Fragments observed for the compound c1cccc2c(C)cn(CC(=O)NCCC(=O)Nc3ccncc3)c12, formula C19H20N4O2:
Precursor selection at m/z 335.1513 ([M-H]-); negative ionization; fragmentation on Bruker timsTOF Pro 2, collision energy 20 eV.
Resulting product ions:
strong (>30%): 147.0564 164.0829 335.1518
medium (5-30%): 93.0458 187.0871 241.0985
Collision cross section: 183.1
